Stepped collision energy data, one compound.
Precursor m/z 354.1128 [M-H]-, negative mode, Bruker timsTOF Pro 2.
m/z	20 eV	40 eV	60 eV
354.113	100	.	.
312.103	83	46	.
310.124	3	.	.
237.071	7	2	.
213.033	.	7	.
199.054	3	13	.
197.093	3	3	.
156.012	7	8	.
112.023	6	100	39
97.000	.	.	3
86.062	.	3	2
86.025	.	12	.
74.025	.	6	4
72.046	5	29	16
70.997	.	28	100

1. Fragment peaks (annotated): 312.103 C13H18N3O4S-, 199.054 C8H11N2O2S-, 112.023 C5H6NS-, 86.025 C3H4NO2-, 72.046 C3H6NO-
2. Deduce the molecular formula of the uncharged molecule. C15H21N3O5S
3. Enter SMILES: O=C(c1sc(C)nc1C)N1CCOC(CN(CC(=O)O)C(C)=O)C1
4. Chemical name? 2-(N-{[4-(2,4-dimethyl-1,3-thiazole-5-carbonyl)morpholin-2-yl]methyl}acetamido)acetic acid
